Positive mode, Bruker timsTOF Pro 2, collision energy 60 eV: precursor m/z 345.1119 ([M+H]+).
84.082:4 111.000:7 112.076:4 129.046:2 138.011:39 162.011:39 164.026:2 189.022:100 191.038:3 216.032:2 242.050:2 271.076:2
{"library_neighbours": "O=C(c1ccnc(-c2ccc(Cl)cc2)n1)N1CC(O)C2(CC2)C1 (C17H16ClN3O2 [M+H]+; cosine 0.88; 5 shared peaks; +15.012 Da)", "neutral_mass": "344.1040", "formula": "C17H17ClN4O2", "precursor_ion": "C17H18ClN4O2+", "diagnostic_ions": "84.082 = tetrahydropyridinium (piperidine type)", "smiles": "CN1CC(NC(=O)c2ccnc(-c3ccc(Cl)cc3)n2)CCC1=O"}
